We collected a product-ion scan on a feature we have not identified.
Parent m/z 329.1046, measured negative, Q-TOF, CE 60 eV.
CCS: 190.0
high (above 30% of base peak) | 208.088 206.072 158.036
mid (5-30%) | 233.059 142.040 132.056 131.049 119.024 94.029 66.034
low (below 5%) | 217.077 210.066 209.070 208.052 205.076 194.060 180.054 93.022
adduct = [M-H]-
neutral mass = 330.1117
precursor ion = C19H13N4O2-
fragments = 208.088 C13H10N3-, 206.072 C13H8N3-, 158.036 C8H4N3O-
formula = C19H14N4O2
rdbe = 15
groups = amide; benzene ring; pyridine; imidazole
smiles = O=C(Nc1nc2ccccc2n1-c1ccccc1)c1cc[nH]c(=O)c1
name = 2-oxo-N-(1-phenyl-1H-1,3-benzodiazol-2-yl)-1,2-dihydropyridine-4-carboxamide
